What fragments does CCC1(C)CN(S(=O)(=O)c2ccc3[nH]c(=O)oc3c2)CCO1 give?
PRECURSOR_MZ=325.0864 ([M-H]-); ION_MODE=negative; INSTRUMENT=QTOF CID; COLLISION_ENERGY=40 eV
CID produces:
tall (> 30 %)	133.0169 [C7H3NO2-]
medium (5–30 %)	149.0118; 196.9785 [C7H3NO4S-]; 325.0869 [C14H17N2O5S-]
CCS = 175.5
